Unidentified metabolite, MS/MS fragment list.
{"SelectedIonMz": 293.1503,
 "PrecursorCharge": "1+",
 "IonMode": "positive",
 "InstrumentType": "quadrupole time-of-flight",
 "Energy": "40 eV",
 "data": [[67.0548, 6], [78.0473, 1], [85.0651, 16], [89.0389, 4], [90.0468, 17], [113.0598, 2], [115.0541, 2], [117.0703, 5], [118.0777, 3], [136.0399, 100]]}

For [M+H]+ the neutral molecule weighs 293.1503 - 1.0073 = 292.1430.
Only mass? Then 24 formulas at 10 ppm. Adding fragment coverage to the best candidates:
C16H16N6 -2.1 ppm, 35%
C15H20N2O4 +2.5 ppm, 100%
C13H17FN6O -6.0 ppm, 100%
C6H19F3N8S +8.5 ppm, 93%
Fragment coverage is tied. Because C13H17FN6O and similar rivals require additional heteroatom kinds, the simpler C15H20N2O4 is chosen (+2.5 ppm; RDBE 7).
Assign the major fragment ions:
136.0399 C7H6NO2+, loss of C8H15NO2
118.0777 C9H10+, loss of C6H11N2O4
117.0703 C9H9+, loss of C6H12N2O4
85.0651 C5H9O+, loss of C10H12N2O3
67.0548 C5H7+, loss of C10H14N2O4
We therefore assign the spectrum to CCC(NC(=O)C1CCOCC1)c1cccc([N+](=O)[O-])c1, a compound of formula C15H20N2O4.
